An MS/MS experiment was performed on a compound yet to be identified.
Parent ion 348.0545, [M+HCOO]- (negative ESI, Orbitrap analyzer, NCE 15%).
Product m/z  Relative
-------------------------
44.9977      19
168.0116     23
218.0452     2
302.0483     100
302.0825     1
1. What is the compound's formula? C15H13NO4S
2. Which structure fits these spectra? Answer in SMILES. c1(-c2ccc(C(O)CNC(=O)c3cccs3)o2)ccco1
